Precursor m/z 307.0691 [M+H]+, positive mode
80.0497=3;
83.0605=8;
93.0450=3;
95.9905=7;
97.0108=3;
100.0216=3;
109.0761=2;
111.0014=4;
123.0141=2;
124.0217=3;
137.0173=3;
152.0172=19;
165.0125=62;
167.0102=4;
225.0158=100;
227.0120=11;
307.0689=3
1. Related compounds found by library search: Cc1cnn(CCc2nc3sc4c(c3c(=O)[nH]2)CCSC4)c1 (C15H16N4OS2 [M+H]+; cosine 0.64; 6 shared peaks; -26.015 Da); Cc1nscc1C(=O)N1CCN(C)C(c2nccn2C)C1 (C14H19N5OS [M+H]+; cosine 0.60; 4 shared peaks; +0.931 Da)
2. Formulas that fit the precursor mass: C11H15ClN2O6 (-0.1 ppm), C10H15N2O7P (+0.4 ppm), C12H13ClF6 (+2.7 ppm), C13H14N4OS2 (+3.0 ppm); 75 CHNOPSFCl formulas within 10 ppm
3. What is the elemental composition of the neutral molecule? C13H14N4OS2
4. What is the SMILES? Cc1nccn1CCSc1nc2ccsc2c(=O)n1C
5. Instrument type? Bruker timsTOF Pro 2
6. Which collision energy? 20/40/60 eV combined
7. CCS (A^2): 164.8
